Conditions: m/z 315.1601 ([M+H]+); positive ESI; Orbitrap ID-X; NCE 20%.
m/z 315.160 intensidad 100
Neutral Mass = 314.1531
Formula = C20H18N4
